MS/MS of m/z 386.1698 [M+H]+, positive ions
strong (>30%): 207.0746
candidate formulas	C18H22F3N3O3 (+3.1 ppm), C12H25ClFN7O4 (-4.0 ppm), C11H28ClN9S2 (+7.2 ppm), C10H24FN9O4S (-8.0 ppm); 86 CHNOPSFCl formulas within 10 ppm
formula	C18H22F3N3O3
precursor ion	C18H23F3N3O3+
fragments	207.0746 C8H10F3N2O+
groups	tertiary amine; benzene ring; pyrazole; trifluoromethyl
smiles	C(Oc1c(CN(CC)Cc2ccc3c(c2)OCO3)c(C)nn1C)C(F)(F)F
name	[(1,3-dioxaindan-5-yl)methyl]({[1,3-dimethyl-5-(2,2,2-trifluoroethoxy)-1H-pyrazol-4-yl]methyl})ethylamine
instrument	Bruker timsTOF Pro 2
collision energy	20 eV
